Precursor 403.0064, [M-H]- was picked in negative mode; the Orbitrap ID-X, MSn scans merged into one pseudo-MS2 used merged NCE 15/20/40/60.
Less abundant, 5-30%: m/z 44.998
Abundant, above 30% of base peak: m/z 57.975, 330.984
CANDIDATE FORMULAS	C17H12N2O6S2 (0.0 ppm), C14H4F3N8O2P (-2.5 ppm), C9H17Cl2F3N4O2S2 (+3.6 ppm), C23H7F3O2S (+4.4 ppm); 139 CHNOPSFCl formulas within 5 ppm
FORMULA	C17H12N2O6S2
FRAGMENTS	330.984 C14H7N2O4S2-; 57.975 CNS-; 44.998 CHO2-
SMILES	O=C(O)CCN1C(=O)C(=Cc2ccc(-c3ccc([N+](=O)[O-])cc3)o2)SC1=S
